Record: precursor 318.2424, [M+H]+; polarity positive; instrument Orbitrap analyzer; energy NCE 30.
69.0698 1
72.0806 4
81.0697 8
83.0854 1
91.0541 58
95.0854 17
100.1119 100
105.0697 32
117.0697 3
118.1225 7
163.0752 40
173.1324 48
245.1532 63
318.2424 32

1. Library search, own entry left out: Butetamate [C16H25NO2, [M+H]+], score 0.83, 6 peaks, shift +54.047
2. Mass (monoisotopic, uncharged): 317.2355
3. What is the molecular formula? C20H31NO2
4. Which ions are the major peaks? 245.1532 C16H21O2+; 100.1119 C6H14N+; 91.0541 C7H7+
5. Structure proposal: CCN(CC)CCOC(=O)C(c1ccccc1)C1CCCCC1
6. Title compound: drofenine
